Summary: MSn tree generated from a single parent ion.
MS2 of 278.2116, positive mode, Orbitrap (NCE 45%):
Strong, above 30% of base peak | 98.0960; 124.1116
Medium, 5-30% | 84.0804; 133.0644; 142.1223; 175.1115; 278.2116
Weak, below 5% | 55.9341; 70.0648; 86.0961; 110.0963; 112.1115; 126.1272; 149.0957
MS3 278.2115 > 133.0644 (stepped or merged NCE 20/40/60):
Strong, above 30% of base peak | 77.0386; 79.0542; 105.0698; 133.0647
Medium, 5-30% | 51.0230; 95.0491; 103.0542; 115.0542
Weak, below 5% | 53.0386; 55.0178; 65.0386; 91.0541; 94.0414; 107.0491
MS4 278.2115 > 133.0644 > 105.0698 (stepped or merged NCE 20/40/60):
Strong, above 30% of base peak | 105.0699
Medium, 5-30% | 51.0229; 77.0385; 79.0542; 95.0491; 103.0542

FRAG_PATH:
C17H28NO2+ -(C8H19NO)-> C9H9O+ -(CO)-> C8H9+
Precursor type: [M+H]+. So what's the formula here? C17H27NO2. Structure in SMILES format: CCCc1ccc(OCC(O)CN2CCCCC2)cc1.
